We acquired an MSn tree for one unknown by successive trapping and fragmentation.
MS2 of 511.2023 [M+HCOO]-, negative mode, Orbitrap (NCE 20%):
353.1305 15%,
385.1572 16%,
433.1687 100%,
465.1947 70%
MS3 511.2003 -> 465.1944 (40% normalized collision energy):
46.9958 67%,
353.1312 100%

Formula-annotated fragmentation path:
C26H31N4O5S- -(CH2O2)-> C25H29N4O3S-
From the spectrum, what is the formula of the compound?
C25H30N4O3S
Is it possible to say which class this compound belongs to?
Amino acids, peptides, and analogues
Best-matching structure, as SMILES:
COC(=O)C(CCSC)NC(=O)c1ccc(CNCc2cnc[nH]2)cc1-c1ccccc1C
